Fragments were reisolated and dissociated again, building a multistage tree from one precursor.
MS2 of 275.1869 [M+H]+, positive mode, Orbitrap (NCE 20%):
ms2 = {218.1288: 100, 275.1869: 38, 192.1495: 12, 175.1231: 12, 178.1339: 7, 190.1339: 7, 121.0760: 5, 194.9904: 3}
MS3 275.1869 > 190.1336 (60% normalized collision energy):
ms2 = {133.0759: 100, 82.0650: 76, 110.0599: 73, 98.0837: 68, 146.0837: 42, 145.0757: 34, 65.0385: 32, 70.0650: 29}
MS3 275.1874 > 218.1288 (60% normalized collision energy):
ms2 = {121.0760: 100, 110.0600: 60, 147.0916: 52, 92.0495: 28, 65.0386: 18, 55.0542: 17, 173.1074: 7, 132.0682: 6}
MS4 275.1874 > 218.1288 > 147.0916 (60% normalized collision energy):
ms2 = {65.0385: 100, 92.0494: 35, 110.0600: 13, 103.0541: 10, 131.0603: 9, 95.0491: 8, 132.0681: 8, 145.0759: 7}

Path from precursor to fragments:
C15H23N4O+ -(C4H7NO)-> C11H16N3+
C15H23N4O+ -(C3H7N)-> C12H16N3O+ -(C3H5NO)-> C9H11N2+
{"formula": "C15H22N4O", "smiles": "Cc1cccc(N2CCC(NC(=O)NC3CC3)CC2)n1"}
